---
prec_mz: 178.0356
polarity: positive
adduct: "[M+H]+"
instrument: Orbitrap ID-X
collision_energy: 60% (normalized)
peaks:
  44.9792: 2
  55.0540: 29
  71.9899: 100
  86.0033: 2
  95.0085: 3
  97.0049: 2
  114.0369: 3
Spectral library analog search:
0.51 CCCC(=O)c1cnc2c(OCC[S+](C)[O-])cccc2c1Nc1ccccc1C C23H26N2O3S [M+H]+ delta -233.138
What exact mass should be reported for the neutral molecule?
177.0282
Empirical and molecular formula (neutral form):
C6H11NOS2
State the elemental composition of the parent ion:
C6H12NOS2+
Fragment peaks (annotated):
71.9899 C2H2NS+; 55.0540 C4H7+
Compound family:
Organosulfur compounds / Sulfoxides
What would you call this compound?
4-Methylsulfinylbutyl isothiocyanate
Structural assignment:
S=C=NCCCC[S+](C)[O-]
Source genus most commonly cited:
Brassica
